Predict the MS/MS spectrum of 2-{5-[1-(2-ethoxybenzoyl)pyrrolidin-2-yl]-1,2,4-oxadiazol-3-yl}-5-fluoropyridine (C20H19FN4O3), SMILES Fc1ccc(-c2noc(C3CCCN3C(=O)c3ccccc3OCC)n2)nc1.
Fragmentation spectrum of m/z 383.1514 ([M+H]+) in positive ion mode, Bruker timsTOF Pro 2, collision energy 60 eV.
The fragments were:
121.029 999
121.065 226
93.034 224
131.050 161
103.054 144
77.039 97
93.070 78
91.054 72
65.039 59
149.060 37
